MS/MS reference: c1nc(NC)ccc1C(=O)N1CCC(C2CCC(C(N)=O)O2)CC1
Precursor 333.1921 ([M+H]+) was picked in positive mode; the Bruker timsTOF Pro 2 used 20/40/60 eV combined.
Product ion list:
|| No. || m/z (Th) || norm. int. ||
|| 1 || 333.1926 || 13 ||
|| 2 || 135.0560 || 100 ||
|| 3 || 107.0609 || 5 ||
|| 4 || 80.0504 || 10 ||
Collision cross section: 176.9
